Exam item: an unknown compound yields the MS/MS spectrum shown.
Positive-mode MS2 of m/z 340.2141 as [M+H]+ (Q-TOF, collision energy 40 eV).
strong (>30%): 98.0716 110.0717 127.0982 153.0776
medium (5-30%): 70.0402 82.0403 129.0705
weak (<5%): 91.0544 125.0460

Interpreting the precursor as [M+H]+ gives M = 340.2141 - 1.0073, i.e. 339.2068 Da.
A 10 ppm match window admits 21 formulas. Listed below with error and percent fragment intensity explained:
C16H26FN5O2 -0.7 ppm, 100%
C17H30N3O2P -2.2 ppm, 100%
C19H25N5O +2.7 ppm, 100%
Tie-break: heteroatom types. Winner C19H25N5O (+2.7 ppm, RDBE 10); runner-up C16H26FN5O2 needs more element kinds.
Working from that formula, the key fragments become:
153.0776 C6H9N4O+, loss of C13H17N
127.0982 C5H11N4+, loss of C14H15NO
110.0717 C5H8N3+, loss of C14H18N2O
98.0716 C4H8N3+, loss of C15H18N2O
82.0403 C3H4N3+, loss of C16H22N2O
Here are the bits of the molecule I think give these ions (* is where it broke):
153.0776 *C(=O)NCc1nncn1CC
127.0982 *NCc1nncn1CC
110.0717 *Cc1nncn1CC
98.0716 *c1nncn1CC
The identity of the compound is CCn1cnnc1CNC(=O)N1CC2CCCCC21c1ccccc1, formula C19H25N5O.
